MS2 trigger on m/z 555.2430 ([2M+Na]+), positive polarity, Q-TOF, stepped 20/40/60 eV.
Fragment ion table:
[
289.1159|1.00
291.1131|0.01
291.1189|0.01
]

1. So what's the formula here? C13H18N2O4
2. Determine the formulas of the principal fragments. 289.1159 C13H18N2NaO4+
